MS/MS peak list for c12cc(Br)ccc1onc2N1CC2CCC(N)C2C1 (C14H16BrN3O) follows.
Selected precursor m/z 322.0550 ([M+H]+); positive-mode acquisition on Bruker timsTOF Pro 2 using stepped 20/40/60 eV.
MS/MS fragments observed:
LARGE, >30%	322.0555	305.0290
MEDIUM, 5-30%	276.0024	224.9662	197.9554	196.9477	108.0813	81.0707	80.0503	79.0549	77.0394
SMALL, <5%	238.9822	226.1104	167.9448	142.9496	119.0372	91.0550
